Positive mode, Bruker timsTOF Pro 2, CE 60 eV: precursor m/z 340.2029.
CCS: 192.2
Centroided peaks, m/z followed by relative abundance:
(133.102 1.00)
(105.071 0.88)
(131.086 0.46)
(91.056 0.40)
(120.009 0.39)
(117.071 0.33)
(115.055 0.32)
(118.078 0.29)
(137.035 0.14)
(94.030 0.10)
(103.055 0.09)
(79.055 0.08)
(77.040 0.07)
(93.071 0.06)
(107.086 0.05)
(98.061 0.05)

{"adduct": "[M+H]+", "neutral_mass": "339.1947", "formula": "C20H25N3O2", "smiles": "Cc1cccc(C(C)NC(=O)c2c[nH]c(C(=O)N3CCCC3)c2)c1C"}
